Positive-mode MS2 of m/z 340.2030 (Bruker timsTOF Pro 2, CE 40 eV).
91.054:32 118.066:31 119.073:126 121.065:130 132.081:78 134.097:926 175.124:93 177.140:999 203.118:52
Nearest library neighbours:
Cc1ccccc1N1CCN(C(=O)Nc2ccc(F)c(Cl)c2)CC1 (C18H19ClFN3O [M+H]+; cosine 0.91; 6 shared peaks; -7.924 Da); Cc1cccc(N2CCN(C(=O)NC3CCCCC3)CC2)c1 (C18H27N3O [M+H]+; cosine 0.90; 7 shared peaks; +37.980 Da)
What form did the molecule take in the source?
[M+H]+
What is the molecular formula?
C20H25N3O2
Identify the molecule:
N-[(3-methoxyphenyl)methyl]-4-(2-methylphenyl)piperazine-1-carboxamide
Please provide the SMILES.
COc1cccc(CNC(=O)N2CCN(c3ccccc3C)CC2)c1
